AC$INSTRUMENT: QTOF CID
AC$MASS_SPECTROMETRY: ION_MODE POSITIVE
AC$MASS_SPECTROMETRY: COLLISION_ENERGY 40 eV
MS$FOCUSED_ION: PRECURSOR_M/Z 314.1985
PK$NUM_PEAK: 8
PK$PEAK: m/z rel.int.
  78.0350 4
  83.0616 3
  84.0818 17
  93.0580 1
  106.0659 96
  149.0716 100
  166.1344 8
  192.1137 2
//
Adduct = [M+H]+
Precursor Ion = C17H24N5O+
Diagnostic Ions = 84.0818 = tetrahydropyridinium (piperidine type)
Formula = C17H23N5O
Rdbe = 9
Smiles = Cc1cnn(C2CCN(C(=O)NCCc3ccccn3)CC2)c1
Name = 4-(4-methyl-1H-pyrazol-1-yl)-N-[2-(pyridin-2-yl)ethyl]piperidine-1-carboxamide
